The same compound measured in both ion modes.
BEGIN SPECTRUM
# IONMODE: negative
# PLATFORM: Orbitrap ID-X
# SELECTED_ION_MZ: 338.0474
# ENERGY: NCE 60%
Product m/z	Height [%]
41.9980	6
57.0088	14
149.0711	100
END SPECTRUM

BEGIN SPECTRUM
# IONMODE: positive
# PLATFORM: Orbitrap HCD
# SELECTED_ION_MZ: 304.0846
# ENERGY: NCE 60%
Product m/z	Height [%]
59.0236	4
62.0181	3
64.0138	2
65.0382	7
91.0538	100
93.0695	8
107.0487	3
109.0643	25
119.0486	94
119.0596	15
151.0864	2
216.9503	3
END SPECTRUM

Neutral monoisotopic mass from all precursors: 303.0780 from 338.0474 as [M+Cl]-, 303.0773 from 304.0846 as [M+H]+.
Formula: C15H14ClN3O2
Fragments: from the [M+Cl]- precursor, 57.0088 CHN2O-, 41.9980 CNO-
Smiles: N(NC(=O)Nc1ccc(Cl)cc1)C(=O)c1ccccc1C
Name: N-(4-chlorophenyl)-2-(2-methylbenzoyl)hydrazinecarboxamide
